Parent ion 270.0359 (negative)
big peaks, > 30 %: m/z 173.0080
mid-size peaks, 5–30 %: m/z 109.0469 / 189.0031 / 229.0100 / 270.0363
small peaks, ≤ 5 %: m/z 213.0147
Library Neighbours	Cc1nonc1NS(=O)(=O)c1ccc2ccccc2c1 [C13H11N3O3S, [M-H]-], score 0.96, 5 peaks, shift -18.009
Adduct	[M-H]-
Neutral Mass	271.0427
Formula	C10H10FN3O3S
Fragments	173.0080 C7H6FO2S-; 109.0469 C7H6F-
Groups	sulfonamide; benzene ring; aryl fluoride
Smiles	c1ccc(S(=O)(=O)Nc2nonc2C)c(C)c1F
Instrument	Bruker timsTOF Pro 2
Collision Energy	20 eV
Ccs	151.9
